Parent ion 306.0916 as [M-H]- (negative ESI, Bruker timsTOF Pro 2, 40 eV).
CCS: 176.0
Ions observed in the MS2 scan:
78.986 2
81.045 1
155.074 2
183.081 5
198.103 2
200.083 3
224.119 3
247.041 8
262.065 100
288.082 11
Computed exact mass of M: 307.0991. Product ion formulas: 288.082 C14H14N3O2S-; 262.065 C12H12N3O2S-. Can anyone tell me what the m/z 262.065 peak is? C12H12N3O2S-. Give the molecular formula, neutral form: C14H17N3O3S. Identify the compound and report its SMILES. CC(O)CS(=O)(=O)c1nc(-c2ccc3c(c2)CCC3)n[nH]1.
